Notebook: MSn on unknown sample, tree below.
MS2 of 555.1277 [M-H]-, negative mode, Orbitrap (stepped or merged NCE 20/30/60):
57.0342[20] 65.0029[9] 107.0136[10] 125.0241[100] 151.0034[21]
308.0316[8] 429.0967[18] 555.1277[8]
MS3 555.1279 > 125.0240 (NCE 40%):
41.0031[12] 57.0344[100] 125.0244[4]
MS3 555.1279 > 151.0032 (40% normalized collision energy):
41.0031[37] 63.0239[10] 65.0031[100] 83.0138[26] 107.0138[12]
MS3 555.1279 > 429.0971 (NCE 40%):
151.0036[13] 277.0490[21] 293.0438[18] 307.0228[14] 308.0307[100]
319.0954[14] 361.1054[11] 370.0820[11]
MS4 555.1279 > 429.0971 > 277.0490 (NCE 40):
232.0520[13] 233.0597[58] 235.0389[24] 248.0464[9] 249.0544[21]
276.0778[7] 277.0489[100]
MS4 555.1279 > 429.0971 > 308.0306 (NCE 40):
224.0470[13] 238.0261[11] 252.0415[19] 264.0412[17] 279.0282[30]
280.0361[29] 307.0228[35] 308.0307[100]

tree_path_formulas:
C31H23O10- -(C25H18O7)-> C6H5O3-
C31H23O10- -(C24H20O6)-> C7H3O4-
C31H23O10- -(C6H6O3)-> C25H17O7- -(C8H8O3)-> C17H9O4-
C31H23O10- -(C6H6O3)-> C25H17O7- -(C8H9O)-> C17H8O6-
- Formula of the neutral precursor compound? C31H24O10
- Biosynthetic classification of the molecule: Shikimates and Phenylpropanoids / Flavonoids
- Elucidated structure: COc1ccc(C2Oc3cc(O)cc(O)c3C(=O)C2C2C(=O)c3c(O)cc(O)cc3OC2c2ccc(O)cc2)cc1
- Any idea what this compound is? Sikokianin C
